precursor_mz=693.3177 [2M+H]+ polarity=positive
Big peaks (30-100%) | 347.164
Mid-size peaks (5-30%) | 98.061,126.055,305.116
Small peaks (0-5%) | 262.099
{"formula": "C16H19FN6O2", "precursor_ion": "C32H39F2N12O4+", "fragments": "126.055 C6H8NO2+, 98.061 C5H8NO+", "smiles": "CC(C)n1nnnc1-c1ccc(NC(=O)CN2CCCC2=O)cc1F", "name": "N-{3-fluoro-4-[1-(propan-2-yl)-1H-1,2,3,4-tetrazol-5-yl]phenyl}-2-(2-oxopyrrolidin-1-yl)acetamide", "instrument": "Bruker timsTOF Pro 2", "collision_energy": "stepped 20/40/60 eV", "ccs": "256.3"}
